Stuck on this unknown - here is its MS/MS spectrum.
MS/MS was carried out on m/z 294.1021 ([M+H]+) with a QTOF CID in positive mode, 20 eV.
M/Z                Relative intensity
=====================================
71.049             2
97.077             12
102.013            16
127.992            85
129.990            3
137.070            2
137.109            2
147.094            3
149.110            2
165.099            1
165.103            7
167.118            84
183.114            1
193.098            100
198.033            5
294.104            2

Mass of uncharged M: 293.0946
Main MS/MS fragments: 198.033 C7H8N3O2S+, 193.098 C10H13N2O2+, 167.118 C9H15N2O+, 165.103 C9H13N2O+, 127.992 C3H2N3OS+, 102.013 C2H4N3S+, 97.077 C5H9N2+
Which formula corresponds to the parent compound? C12H15N5O2S
Which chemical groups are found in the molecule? amide, pyrazole
Structure, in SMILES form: CCn1cc(C2OCCC2C(=O)Nc2nncs2)cn1
